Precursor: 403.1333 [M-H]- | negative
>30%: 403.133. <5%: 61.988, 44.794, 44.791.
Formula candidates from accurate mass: C20H24N2O5S (0.0 ppm), C11H23F6N4O3P (-1.5 ppm), C28H20O3 (-1.7 ppm), C13H22ClFN10S (-4.1 ppm), C16H18ClFN10 (+4.3 ppm); 83 CHNOPSFCl formulas within 5 ppm. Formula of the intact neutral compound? C20H24N2O5S. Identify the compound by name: 3-ethoxy-N-(4-{[(tetrahydro-2-furanylmethyl)amino]sulfonyl}phenyl)benzamide. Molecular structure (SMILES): CCOc1cccc(C(=O)Nc2ccc(S(=O)(=O)NCC3CCCO3)cc2)c1. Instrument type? Orbitrap ID-X. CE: 20% (normalized).
